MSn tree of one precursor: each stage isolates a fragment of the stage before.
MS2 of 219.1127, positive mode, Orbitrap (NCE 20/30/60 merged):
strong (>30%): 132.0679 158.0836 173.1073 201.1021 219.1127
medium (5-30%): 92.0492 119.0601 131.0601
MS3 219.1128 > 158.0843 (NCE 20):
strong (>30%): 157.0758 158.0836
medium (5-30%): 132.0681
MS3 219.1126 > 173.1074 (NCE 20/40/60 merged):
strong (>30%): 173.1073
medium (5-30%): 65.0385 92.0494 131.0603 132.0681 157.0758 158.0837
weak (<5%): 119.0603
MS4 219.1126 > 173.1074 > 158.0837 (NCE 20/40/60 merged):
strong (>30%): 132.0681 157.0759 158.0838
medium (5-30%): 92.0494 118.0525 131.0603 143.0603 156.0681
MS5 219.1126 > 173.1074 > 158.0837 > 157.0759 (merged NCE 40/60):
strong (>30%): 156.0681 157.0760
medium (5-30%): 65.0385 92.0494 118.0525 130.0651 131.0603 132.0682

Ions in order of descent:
C12H15N2O2+ -(C2H5O2)-> C10H10N2+
C12H15N2O2+ -(CH2O2)-> C11H13N2+ -(CH3)-> C10H10N2+ -(H)-> C10H9N2+
adduct: [M+H]+
formula: C12H14N2O2
smiles: CC(C)(Cc1nc2ccccc2[nH]1)C(=O)O
